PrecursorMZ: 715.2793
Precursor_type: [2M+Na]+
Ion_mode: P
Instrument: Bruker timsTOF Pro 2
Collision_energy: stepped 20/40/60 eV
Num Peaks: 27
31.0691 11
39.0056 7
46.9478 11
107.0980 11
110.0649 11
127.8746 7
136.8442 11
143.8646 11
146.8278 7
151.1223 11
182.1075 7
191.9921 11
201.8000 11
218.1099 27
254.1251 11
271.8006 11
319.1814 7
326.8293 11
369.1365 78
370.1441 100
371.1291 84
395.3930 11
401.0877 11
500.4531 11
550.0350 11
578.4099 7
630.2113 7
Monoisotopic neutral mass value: 346.1448
Q: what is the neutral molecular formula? C19H23ClN2O2
What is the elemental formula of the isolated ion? C38H46Cl2N4NaO4+
Suggested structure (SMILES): N1(C(=O)c2cc(Cl)cc3cccnc23)CCCC(OCCC)CC1
Substance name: 6-chloro-8-(4-propoxyazepane-1-carbonyl)quinoline
